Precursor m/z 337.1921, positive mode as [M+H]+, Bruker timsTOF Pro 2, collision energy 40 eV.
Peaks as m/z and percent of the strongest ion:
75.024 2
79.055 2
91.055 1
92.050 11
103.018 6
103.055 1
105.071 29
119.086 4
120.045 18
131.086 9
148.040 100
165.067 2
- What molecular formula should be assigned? C21H24N2O2
- What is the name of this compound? 3-[3-methyl-2-(4-methylphenyl)piperidine-1-carbonyl]benzamide
- What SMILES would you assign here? c1(C)ccc(C2C(C)CCCN2C(=O)c2cccc(C(N)=O)c2)cc1
